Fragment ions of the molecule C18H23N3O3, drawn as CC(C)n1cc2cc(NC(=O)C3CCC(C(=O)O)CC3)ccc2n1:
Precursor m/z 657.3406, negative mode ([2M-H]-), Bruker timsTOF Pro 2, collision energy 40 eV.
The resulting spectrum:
mz[153.0551]=3 <C8H9O3->
mz[310.1560]=27 <C18H20N3O2->
mz[328.1665]=100 <C18H22N3O3->
Collision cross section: 271.8
